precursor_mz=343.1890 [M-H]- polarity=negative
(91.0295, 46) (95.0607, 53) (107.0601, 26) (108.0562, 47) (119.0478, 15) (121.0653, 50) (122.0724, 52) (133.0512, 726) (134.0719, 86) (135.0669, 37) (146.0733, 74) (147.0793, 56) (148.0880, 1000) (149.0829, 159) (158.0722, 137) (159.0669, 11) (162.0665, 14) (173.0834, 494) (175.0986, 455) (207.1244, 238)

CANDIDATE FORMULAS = C17H24N6O2 (+0.6 ppm), C13H29FN2O7 (+1.2 ppm), C22H29FS (-3.3 ppm), C12H24F4N6O (+4.4 ppm), C19H33ClOS (+6.4 ppm); 37 CHNOPSFCl formulas within 10 ppm
FORMULA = C17H24N6O2
PRECURSOR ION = C17H23N6O2-
FRAGMENTS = 207.1244 C10H15N4O-, 175.0986 C9H11N4-, 173.0834 C9H9N4-, 148.0880 C8H10N3-, 133.0512 C6H5N4-
RDBE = 9
SMILES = COC1CC(c2nc(C3CC3)n[nH]2)N(C(=O)Cn2nc(C)cc2C)C1
INSTRUMENT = Bruker timsTOF Pro 2
COLLISION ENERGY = 60 eV
CCS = 199.9
